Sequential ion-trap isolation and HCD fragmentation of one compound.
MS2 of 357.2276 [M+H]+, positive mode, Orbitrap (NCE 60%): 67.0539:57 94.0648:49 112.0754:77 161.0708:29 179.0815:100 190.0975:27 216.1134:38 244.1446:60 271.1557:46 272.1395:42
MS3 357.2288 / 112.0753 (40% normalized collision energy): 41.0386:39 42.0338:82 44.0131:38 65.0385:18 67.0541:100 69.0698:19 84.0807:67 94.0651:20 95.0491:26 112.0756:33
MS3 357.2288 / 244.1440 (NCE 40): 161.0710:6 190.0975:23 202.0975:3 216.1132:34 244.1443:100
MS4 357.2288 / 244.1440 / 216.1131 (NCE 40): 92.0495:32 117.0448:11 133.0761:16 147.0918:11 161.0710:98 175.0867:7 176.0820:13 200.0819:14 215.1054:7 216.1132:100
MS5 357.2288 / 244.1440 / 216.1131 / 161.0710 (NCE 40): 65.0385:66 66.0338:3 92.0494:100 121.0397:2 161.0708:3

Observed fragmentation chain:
C20H29N4O2+, minus C14H19N3O gives C6H10NO+
C20H29N4O2+, minus C6H11NO gives C14H18N3O+, minus C2H4 gives C12H14N3O+, minus C3H5N gives C9H9N2O+
{"formula": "C20H28N4O2", "smiles": "Cc1nc(N2CCCC(C(=O)NC3CCCC3)C2)c2c(C)c(C)oc2n1", "name": "N-CYCLOPENTYL-1-{2,5,6-TRIMETHYLFURO[2,3-D]PYRIMIDIN-4-YL}PIPERIDINE-3-CARBOXAMIDE"}
